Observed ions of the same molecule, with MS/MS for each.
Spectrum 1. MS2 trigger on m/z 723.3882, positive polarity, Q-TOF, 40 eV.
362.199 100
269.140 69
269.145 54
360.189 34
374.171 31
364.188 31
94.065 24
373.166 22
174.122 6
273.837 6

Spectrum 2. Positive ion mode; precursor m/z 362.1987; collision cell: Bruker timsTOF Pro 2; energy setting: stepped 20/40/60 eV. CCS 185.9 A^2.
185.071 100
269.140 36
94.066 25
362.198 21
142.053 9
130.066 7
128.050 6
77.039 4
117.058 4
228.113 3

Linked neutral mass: 361.1905 from 723.3882 as [2M+H]+, 361.1914 from 362.1987 as [M+H]+
1. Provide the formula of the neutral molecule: C21H23N5O
2. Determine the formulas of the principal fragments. from the [2M+H]+ precursor, 362.199 C21H24N5O+, 269.140 C15H17N4O+, 94.065 C6H8N+
3. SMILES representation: Cc1cn(-c2ccccc2)nc1C(=O)N1CCN(Cc2cccnc2)CC1
4. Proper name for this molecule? 1-(4-methyl-1-phenyl-1H-pyrazole-3-carbonyl)-4-[(pyridin-3-yl)methyl]piperazine
